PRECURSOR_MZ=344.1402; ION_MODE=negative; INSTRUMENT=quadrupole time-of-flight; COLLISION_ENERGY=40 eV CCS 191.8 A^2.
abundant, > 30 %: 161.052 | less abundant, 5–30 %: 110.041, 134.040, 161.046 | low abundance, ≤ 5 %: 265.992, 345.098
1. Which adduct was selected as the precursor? [M-H]-
2. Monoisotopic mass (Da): 345.1489
3. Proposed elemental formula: C18H20FN3O3
4. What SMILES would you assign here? C1CN(C(=O)c2ccn(-c3ccc(F)cc3)n2)CCCC1CC(=O)O
